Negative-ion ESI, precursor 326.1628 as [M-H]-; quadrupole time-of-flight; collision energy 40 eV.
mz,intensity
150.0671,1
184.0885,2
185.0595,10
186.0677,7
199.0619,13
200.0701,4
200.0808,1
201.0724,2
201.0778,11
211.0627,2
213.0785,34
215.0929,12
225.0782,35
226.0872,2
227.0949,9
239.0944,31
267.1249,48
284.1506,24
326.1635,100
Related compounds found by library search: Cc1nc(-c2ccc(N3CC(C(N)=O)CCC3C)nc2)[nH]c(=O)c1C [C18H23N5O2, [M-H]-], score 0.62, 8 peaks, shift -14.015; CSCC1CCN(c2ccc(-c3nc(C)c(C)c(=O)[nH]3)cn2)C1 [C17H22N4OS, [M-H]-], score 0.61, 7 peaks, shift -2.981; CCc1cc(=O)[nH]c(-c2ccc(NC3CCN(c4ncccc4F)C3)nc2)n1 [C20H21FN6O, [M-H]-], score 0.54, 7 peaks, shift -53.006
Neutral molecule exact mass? 327.1695
Provide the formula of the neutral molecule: C17H21N5O2
Detected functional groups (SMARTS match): amide; pyridine; piperidine; pyrimidine
Inferred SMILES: CC(=O)NC1CCCN(c2ccc(-c3nc(C)cc(=O)[nH]3)cn2)C1
